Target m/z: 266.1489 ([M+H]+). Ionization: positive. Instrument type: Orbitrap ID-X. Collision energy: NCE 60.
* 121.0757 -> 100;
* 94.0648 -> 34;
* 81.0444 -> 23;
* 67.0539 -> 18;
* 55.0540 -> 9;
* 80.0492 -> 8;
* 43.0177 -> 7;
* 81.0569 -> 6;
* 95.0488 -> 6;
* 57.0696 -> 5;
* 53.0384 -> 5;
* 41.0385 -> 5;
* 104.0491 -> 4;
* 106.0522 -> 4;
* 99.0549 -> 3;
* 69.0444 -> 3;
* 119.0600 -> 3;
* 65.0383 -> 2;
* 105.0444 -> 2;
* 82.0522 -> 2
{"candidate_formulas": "C7H20N7O2P (+0.1 ppm), C8H20ClN7O (-0.6 ppm), C13H22ClF2N (+2.8 ppm), C13H19N3O3 (-3.8 ppm); 5 CHNOPSFCl formulas within 5 ppm", "formula": "C13H19N3O3", "fragments": "121.0757 C7H9N2+; 94.0648 C6H8N+; 81.0569 C5H7N+; 81.0444 C4H5N2+; 80.0492 C5H6N+; 67.0539 C5H7+; 55.0540 C4H7+; 43.0177 C2H3O+", "diagnostic_ions": "57.0696 = butyl cation", "groups": "amide, pyrazole", "smiles": "O=C(NOC1CCOCC1)C1CCCc2ccnn21"}
